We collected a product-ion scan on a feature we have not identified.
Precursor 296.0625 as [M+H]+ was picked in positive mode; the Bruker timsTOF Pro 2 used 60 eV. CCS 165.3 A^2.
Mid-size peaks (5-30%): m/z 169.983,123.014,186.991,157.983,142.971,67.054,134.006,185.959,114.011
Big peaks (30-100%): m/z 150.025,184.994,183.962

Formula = C13H14ClN3OS
Groups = lactam, aniline nitrogen, benzene ring, thiazole, aryl chloride
Smiles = O=C1CCCC(CNc2nc3cc(Cl)ccc3s2)N1
Name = (6R)-6-{[(5-chloro-1,3-benzothiazol-2-yl)amino]methyl}piperidin-2-one
